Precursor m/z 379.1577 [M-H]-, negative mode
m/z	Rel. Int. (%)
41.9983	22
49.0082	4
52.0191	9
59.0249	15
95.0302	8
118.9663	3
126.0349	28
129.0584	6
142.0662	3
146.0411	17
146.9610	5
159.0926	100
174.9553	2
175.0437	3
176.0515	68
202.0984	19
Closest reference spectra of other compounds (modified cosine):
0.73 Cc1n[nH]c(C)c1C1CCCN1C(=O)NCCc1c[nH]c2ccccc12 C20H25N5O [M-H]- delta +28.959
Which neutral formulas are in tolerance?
C12H23F2N8O2P (0.0 ppm), C21H21FN4O2 (+0.3 ppm), C22H25N2O2P (-1.0 ppm); 47 CHNOPSFCl formulas within 5 ppm
Write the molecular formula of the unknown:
C21H21FN4O2
Deduced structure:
c1[nH]c2ccccc2c1CCNC(=O)NC1CC(=O)N(c2ccc(F)cc2)C1
Instrument:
Orbitrap ID-X, MSn scans merged into one pseudo-MS2
Energy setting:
NCE 20/30/40/60 merged
